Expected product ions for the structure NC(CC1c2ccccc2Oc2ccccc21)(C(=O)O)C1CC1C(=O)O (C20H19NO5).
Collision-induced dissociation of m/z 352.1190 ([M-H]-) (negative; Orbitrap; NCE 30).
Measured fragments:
+++ (over 30%) | 59.0134 [C2H3O2-],71.0134 [C3H3O2-],93.0341 [C6H5O-],290.1174 [C19H16NO2-],308.1280 [C19H18NO3-]
++ (5 to 30%) | 68.0501 [C4H6N-],96.0451 [C5H6NO-],112.0399 [C5H6NO2-],114.0556 [C5H8NO2-],127.0634 [C6H9NO2-],181.0654 [C13H9O-],195.0808 [C14H11O-],234.0914 [C16H12NO-],236.1072 [C16H14NO-],247.1116 [C18H15O-],262.1227 [C18H16NO-],288.1019 [C19H14NO2-],352.1173 [C20H18NO5-]
+ (up to 5%) | 196.0761 [C13H10NO-],264.1382 [C18H18NO-]
